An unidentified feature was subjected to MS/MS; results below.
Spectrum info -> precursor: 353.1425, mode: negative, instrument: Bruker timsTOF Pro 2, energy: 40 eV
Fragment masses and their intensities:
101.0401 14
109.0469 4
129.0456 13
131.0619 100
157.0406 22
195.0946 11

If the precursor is [M-H]-, then M = 353.1425 + 1.0073 = 354.1498 Da.
The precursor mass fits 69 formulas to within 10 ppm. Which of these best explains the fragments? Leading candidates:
C12H19FN10S -0.3 ppm, 100%
C16H20F2N4O3 -1.6 ppm, 100%
C19H19FN4O2 +1.6 ppm, 100%
C17H24FN2O3P -3.1 ppm, 100%
C14H20ClFN8 +4.0 ppm, 100%
Fragment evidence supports C19H19FN4O2 and C12H19FN10S equally; accepted formula C19H19FN4O2 at +1.6 ppm with RDBE 12.
What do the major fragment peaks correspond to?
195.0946 C10H12FN2O-, loss of C9H6N2O
157.0406 C9H5N2O-, loss of C10H13FN2O
131.0619 C8H7N2-, loss of C11H11FN2O2
129.0456 C8H5N2-, loss of C11H13FN2O2
109.0469 C7H6F-, loss of C12H12N4O2
101.0401 C8H5-, loss of C11H13FN4O2
All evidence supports C19H19FN4O2 with the connectivity Cc1ccc(C(=O)NCCNC(=O)Cc2n[nH]c3ccccc23)cc1F.
